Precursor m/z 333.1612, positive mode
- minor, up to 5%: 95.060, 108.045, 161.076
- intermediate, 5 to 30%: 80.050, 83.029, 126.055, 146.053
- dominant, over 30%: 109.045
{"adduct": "[M+H]+", "neutral_mass": "332.1536", "formula": "C18H21FN2O3", "fragments": "146.053 C10H7F+, 126.055 C6H8NO2+, 109.045 C7H6F+", "rdbe": "9", "smiles": "CC(CC(=O)N1CC(c2cc(CO)on2)C1)Cc1cccc(F)c1", "instrument": "Bruker timsTOF Pro 2", "collision_energy": "60 eV", "ccs": "179.2"}
